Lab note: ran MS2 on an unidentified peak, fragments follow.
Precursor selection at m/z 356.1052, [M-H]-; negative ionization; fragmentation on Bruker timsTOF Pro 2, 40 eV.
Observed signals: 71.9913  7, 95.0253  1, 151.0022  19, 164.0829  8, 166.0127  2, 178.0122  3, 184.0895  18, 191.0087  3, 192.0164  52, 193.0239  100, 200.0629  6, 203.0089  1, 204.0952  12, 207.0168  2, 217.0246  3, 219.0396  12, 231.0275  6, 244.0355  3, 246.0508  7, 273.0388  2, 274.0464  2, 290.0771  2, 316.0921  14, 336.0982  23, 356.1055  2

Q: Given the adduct [M-H]-, what is the neutral mass? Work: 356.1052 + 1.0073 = 357.1125 Da.
formula_candidates=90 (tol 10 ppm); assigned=C16H18F3N3OS; error=+0.6 ppm; rdbe=8
So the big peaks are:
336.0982 C16H16F2N3OS-, loss of hydrogen fluoride (FH)
316.0921 C16H15FN3OS-, loss of F2H2
246.0508 C12H9FN3S-, loss of C4H8F2O
244.0355 C12H7FN3S-, loss of C4H10F2O
219.0396 C11H8FN2S-, loss of C5H9F2NO
193.0239 C9H6FN2S-, loss of C7H11F2NO
192.0164 C9H5FN2S-, loss of C7H12F2NO
The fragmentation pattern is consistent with CCCN(CC(=O)Nc1nc(-c2ccc(F)cc2)cs1)CC(F)F, formula C16H18F3N3OS.
